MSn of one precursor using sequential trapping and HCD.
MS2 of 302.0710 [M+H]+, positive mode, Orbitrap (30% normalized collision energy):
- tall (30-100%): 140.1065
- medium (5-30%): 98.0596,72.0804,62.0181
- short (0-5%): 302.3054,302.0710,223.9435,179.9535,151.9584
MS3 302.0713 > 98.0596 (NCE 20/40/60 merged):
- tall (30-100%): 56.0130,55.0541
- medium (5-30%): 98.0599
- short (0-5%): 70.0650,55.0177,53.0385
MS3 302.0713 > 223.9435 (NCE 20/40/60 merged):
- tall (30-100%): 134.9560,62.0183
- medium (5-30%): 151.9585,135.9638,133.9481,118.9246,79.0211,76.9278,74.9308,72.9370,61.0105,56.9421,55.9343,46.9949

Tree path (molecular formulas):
C14H18Cl2NO2+ -(C9H10Cl2O)-> C5H8NO+
Based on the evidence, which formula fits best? C14H17Cl2NO2
Structure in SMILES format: C1CCN(C(=O)CCCOc2ccc(Cl)cc2Cl)C1
